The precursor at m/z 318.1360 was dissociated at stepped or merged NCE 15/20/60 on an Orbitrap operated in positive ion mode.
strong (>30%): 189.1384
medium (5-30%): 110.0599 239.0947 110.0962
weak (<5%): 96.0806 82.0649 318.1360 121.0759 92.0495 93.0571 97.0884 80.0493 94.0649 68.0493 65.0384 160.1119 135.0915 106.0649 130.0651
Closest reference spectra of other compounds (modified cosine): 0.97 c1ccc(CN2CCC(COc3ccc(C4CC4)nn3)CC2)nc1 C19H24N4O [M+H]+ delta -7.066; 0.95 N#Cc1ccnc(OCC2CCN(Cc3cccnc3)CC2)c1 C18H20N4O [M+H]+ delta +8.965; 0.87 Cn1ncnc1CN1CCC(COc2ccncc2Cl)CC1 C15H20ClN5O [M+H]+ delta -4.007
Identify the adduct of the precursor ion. [M+H]+
Candidate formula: C17H20ClN3O
What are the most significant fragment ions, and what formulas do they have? 239.0947 C12H16ClN2O+, 189.1384 C12H17N2+, 110.0599 C6H8NO+
Q: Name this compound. 3-chloro-4-({1-[(pyridin-2-yl)methyl]piperidin-4-yl}methoxy)pyridine
Inferred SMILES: Clc1cnccc1OCC1CCN(Cc2ccccn2)CC1
